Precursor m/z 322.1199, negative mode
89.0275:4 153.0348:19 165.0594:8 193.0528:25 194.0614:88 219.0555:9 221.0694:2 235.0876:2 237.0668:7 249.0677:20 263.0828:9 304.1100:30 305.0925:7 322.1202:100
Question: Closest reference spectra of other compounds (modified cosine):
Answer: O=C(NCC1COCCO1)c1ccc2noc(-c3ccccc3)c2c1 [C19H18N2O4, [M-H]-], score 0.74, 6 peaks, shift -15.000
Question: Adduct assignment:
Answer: [M-H]-
Question: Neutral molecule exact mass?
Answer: 323.1270
Question: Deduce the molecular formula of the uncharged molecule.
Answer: C18H17N3O3
Question: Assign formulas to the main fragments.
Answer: 304.1100 C18H14N3O2-, 194.0614 C13H8NO-, 193.0528 C13H7NO-
Question: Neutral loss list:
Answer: H2O (water) to 304.1100
Question: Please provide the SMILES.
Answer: NC(=O)CCCNC(=O)c1ccc2noc(-c3ccccc3)c2c1
Question: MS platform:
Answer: Bruker timsTOF Pro 2
Question: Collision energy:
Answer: stepped 20/40/60 eV
Question: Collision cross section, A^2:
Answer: 186.8
